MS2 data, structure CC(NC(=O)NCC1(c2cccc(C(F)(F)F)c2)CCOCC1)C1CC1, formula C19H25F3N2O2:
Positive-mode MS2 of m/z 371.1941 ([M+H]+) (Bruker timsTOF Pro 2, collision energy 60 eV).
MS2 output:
109.046 9
133.045 6
159.042 100
165.052 6
177.052 17
179.068 6
185.058 4
199.073 8
CCS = 182.4
